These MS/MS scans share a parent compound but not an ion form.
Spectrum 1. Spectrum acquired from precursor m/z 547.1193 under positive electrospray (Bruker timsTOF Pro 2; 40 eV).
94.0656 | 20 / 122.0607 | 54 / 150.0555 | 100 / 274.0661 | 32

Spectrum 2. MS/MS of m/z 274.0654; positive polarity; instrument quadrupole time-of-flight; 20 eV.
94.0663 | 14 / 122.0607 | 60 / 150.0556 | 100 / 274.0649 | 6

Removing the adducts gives 273.0560 from 547.1193 as [2M+H]+; 273.0581 from 274.0654 as [M+H]+.
FORMULA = C13H11N3O2S
FRAGMENTS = from the [2M+H]+ precursor, 122.0607 C7H8NO+; 94.0656 C6H8N+
SMILES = Cc1ccn(Cc2nc(-c3ccsc3)no2)c(=O)c1
